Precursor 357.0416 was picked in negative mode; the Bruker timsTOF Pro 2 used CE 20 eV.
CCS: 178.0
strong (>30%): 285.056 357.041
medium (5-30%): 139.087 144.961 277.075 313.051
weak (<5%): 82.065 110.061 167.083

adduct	[M-H]-
formula	C15H16Cl2N2O4
smiles	CNC(=O)C1CCC(C(=O)O)N(C(=O)c2cc(Cl)ccc2Cl)C1
